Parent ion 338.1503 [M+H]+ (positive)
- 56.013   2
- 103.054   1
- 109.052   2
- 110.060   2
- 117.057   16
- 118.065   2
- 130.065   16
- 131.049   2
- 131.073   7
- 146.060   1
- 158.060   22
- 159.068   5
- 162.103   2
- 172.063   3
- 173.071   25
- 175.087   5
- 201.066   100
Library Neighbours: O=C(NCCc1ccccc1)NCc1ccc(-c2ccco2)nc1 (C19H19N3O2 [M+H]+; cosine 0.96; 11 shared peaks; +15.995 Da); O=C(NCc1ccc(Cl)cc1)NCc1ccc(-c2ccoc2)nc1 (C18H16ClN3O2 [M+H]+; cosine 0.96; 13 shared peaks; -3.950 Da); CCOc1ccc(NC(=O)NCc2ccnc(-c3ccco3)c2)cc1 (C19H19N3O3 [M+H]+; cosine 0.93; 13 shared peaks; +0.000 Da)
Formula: C19H19N3O3
Fragments: 201.066 C11H9N2O2+; 173.071 C10H9N2O+; 158.060 C10H8NO+; 130.065 C9H8N+; 117.057 C8H7N+
Smiles: CCOc1ccccc1NC(=O)NCc1ccc(-c2ccco2)nc1
Instrument: Orbitrap ID-X
Collision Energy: NCE 60%
